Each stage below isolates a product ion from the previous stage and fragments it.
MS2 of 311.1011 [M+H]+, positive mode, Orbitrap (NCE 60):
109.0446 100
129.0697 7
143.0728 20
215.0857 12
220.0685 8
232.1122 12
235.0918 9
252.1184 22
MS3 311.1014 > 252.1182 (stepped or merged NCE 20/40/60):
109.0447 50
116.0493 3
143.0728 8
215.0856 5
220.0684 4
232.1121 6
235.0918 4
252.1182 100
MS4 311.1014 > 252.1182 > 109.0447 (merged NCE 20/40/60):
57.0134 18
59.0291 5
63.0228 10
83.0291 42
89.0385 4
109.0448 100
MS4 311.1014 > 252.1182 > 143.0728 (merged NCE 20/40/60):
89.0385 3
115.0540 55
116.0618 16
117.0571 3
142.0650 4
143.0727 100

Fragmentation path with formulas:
C18H16FN2S+ -(CHNS)-> C17H15FN+ -(C10H9N)-> C7H6F+
C18H16FN2S+ -(CHNS)-> C17H15FN+ -(C7H6F)-> C10H9N+
Q: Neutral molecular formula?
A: C18H15FN2S
Q: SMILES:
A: N1C(=S)NC2=C(CCc3ccccc32)C1c1ccc(F)cc1
